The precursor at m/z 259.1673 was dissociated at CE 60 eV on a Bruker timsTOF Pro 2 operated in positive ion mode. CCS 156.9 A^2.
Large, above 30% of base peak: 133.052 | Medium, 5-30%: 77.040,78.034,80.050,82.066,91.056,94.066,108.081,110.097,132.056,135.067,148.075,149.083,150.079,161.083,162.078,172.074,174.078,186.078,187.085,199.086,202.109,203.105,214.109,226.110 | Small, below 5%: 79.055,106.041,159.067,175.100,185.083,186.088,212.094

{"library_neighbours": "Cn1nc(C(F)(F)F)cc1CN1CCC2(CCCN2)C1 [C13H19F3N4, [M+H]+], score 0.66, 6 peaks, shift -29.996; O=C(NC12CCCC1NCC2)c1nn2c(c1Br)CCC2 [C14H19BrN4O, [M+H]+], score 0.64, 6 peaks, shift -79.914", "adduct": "[M+H]+", "candidate_formulas": "C10H19FN6O (-1.6 ppm), C13H18N6 (+2.8 ppm), C12H23ClN4 (-4.3 ppm), C17H22O2 (-7.6 ppm); 8 CHNOPSFCl formulas within 10 ppm", "formula": "C13H18N6", "precursor_ion": "C13H19N6+", "groups": "secondary amine, piperidine, pyrrolidine, pyrazole, pyrimidine", "smiles": "Cn1ncc2c(N3CCCC4NCCC43)ncnc21", "name": "rac-4-[(3aR,7aR)-octahydro-1H-pyrrolo[3,2-b]pyridin-4-yl]-1-methyl-1H-pyrazolo[3,4-d]pyrimidine"}
